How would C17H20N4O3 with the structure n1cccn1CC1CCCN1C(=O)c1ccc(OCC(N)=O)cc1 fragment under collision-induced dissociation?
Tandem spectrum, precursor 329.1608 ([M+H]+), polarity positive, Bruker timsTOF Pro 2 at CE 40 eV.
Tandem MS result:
93.034 25 C6H5O+
120.045 84 C7H6NO+
121.029 999 C7H5O2+
178.050 320 C9H8NO3+
203.095 62
204.102 196 C12H14NO2+
261.124 316 C14H17N2O3+
CCS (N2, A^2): 184.1
